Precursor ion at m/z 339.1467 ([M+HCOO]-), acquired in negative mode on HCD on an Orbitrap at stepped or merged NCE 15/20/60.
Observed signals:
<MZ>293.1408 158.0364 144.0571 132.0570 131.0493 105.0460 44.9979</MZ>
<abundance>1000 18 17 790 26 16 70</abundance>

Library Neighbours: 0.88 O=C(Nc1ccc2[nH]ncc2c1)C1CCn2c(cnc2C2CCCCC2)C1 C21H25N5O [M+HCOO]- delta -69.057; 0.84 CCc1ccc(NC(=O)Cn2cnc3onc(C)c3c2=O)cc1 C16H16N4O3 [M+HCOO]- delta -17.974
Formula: C17H18N4O
Neutral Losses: CH2O2 (formic acid from the adduct) to 293.1408
Smiles: CC(CNC(=O)Nc1ccc2[nH]ncc2c1)c1ccccc1
